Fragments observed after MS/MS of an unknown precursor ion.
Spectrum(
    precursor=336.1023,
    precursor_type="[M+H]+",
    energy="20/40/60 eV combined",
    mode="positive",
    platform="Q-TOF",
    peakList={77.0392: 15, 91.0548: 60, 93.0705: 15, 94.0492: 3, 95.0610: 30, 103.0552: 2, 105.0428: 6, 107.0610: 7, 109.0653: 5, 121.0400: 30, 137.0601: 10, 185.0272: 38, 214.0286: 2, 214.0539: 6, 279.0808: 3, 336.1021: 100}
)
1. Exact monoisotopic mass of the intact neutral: 335.0940
2. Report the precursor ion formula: C15H18N3O4S+
3. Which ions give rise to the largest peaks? 214.0539 C9H12NO3S+; 185.0272 C8H9O3S+; 121.0400 C6H5N2O+; 107.0610 C6H7N2+; 95.0610 C5H7N2+; 93.0705 C7H9+; 91.0548 C7H7+; 77.0392 C6H5+
4. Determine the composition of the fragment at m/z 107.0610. C6H7N2+
5. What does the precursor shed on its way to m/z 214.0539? C6H6N2O
6. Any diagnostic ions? 77.0392 = phenyl
7. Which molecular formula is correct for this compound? C15H17N3O4S
8. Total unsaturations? 9
9. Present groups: amide, methoxy, sulfonamide, benzene ring, pyridine
10. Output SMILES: c1(OC)ccc(C)cc1S(=O)(=O)NCC(=O)Nc1cccnc1
